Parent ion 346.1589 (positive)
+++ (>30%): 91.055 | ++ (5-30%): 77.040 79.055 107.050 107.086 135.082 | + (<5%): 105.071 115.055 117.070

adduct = [M+H]+
formula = C18H23N3O2S
rdbe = 9
name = 4-[(2-ethoxyphenyl)methyl]-2-methyl-1-(1,3-thiazole-4-carbonyl)piperazine
smiles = CCOc1ccccc1CN1CCN(C(=O)c2cscn2)C(C)C1
instrument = Bruker timsTOF Pro 2
collision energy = 60 eV
ccs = 181.9
